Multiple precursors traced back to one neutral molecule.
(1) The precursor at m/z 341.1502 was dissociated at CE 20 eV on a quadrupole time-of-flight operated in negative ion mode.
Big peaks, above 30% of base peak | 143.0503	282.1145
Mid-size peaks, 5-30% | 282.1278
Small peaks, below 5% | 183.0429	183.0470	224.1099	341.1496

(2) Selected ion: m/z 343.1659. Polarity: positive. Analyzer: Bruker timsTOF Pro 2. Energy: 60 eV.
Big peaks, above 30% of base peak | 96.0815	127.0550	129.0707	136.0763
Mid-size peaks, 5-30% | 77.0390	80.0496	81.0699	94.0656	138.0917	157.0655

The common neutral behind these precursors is 342.1575 from 341.1502 as [M-H]-; 342.1586 from 343.1659 as [M+H]+.
formula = C19H22N2O4
fragments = from the [M+H]+ precursor, 138.0917 C8H12NO+; 136.0763 C8H10NO+; 129.0707 C10H9+; 127.0550 C10H7+; 96.0815 C6H10N+
smiles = NC(=O)CC1(O)CCCN(C(=O)COc2ccc3ccccc3c2)C1
